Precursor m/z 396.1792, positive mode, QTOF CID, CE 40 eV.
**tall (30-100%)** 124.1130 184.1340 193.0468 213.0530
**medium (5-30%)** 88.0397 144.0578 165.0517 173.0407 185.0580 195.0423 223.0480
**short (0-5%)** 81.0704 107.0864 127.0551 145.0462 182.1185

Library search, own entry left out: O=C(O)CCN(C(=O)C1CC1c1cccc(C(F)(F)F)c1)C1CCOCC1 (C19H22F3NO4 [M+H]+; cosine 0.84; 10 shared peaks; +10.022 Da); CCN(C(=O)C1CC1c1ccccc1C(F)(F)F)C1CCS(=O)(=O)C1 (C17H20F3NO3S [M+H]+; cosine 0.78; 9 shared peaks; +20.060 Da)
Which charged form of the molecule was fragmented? [M+H]+
Possible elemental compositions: C16H22FN7O4 (+0.5 ppm), C21H24F3NO3 (+2.8 ppm), C19H29N3O2S2 (+4.6 ppm), C14H30ClN7S2 (+6.7 ppm), C13H26ClN7O5 (+8.9 ppm); 92 CHNOPSFCl formulas within 10 ppm
Which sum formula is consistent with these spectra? C21H24F3NO3
Determine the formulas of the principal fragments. 213.0530 C11H8F3O+; 195.0423 C11H6F3+; 185.0580 C10H8F3+; 184.1340 C10H18NO2+; 124.1130 C8H14N+; 88.0397 C3H6NO2+; 81.0704 C6H9+
SMILES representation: C1CCCC2CC(C(=O)OC)N(C(=O)C3CC3c3ccccc3C(F)(F)F)C12
